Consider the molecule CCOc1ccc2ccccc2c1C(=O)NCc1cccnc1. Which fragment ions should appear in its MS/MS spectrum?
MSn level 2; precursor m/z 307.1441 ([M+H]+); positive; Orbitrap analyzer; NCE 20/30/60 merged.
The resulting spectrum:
m/z: 107.0603 108.0681 115.0542 143.0491 171.0440 181.0646 199.0750 307.1441
int: 8 12 8 12 76 9 100 41
